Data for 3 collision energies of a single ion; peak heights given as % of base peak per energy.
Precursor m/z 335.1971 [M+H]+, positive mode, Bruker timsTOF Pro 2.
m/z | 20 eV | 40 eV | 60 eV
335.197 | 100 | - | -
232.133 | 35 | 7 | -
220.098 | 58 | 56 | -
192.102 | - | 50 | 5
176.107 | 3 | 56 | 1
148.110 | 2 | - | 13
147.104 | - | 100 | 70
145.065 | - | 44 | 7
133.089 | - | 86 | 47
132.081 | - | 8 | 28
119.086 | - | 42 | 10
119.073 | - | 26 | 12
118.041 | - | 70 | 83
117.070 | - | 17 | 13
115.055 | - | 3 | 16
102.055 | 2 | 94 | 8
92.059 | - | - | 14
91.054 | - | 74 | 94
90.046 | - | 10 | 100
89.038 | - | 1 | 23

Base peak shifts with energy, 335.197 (C18H27N2O4+) first, then 90.046 (C7H6+) at the top of the ramp.
Q: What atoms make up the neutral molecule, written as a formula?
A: C18H26N2O4
Q: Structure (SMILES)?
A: CC1CN(Cc2ccc(C(=O)N(C)C(C)C(=O)O)cc2)CC(C)O1
